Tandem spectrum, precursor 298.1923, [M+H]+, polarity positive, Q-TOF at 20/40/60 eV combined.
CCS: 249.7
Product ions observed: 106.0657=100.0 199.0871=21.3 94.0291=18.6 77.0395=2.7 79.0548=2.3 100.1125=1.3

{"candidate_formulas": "C10H25ClFN7 (+2.1 ppm), C18H23N3O (+3.1 ppm), C12H25F2N3O3 (-4.6 ppm); 14 CHNOPSFCl formulas within 10 ppm", "formula": "C18H23N3O", "precursor_ion": "C18H24N3O+", "fragments": "199.0871 C12H11N2O+; 106.0657 C7H8N+; 94.0291 C5H4NO+", "diagnostic_ions": "77.0395 = phenyl", "smiles": "CC1CCCCN1Cc1ccc(NC(=O)c2cc[nH]c2)cc1"}
